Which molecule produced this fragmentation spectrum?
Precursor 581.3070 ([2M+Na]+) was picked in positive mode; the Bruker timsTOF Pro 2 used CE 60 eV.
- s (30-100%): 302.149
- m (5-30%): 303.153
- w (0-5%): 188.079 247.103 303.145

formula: C14H21N3O3
smiles: Cc1[nH]nc(C(=O)NC2CC(O)C23CCOCC3)c1C
